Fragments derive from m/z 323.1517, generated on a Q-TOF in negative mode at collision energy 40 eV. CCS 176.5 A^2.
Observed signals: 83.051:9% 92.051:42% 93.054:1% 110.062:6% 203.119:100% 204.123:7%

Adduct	[M-H]-
Candidate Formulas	C18H20N4O2 (+1.1 ppm), C10H24N6O4S (+3.1 ppm), C15H24N4O2S (-9.3 ppm); 34 CHNOPSFCl formulas within 10 ppm
Formula	C18H20N4O2
Precursor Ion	C18H19N4O2-
Groups	amide; urea; benzene ring; pyridine; piperidine
Smiles	O=C(Nc1ccncc1)N1CCCC(C(=O)Nc2ccccc2)C1
Name	N3-phenyl-N1-(pyridin-4-yl)piperidine-1,3-dicarboxamide
